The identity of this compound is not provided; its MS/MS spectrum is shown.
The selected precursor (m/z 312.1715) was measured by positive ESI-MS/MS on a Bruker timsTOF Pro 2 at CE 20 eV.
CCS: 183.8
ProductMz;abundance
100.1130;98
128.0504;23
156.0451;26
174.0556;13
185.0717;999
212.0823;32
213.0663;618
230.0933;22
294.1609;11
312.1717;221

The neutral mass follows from [M+H]+ as 312.1715 - 1.0073 = 311.1642 Da.
Formula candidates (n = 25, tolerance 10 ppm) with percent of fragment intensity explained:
C18H21N3O2 +2.7 ppm, 100%
C8H19F2N9O2 +4.0 ppm, 100%
C10H25N5O4S +4.8 ppm, 97%
Tie-break: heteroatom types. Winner C18H21N3O2 (+2.7 ppm, RDBE 10); runner-up C8H19F2N9O2 needs more element kinds.
Can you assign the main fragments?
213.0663 C12H9N2O2+, loss of C6H13N
212.0823 C12H10N3O+, loss of C6H12O
185.0717 C11H9N2O+, loss of C7H13NO
100.1130 C6H14N+, loss of C12H8N2O2
Result: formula C18H21N3O2, SMILES O=C(CNC(=O)c1ccc2ccccc2n1)NC1CCCCC1
